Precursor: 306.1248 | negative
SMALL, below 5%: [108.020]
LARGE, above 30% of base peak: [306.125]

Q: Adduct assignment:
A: [M-H]-
Q: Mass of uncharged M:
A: 307.1321
Q: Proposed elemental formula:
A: C18H17N3O2
Q: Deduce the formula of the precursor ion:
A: C18H16N3O2-
Q: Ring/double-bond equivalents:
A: 12
Q: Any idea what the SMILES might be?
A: c1c(NC(=O)c2cccc3ccccc23)cnn1C1CCOC1
Q: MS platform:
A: Orbitrap ID-X
Q: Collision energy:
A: NCE 20%
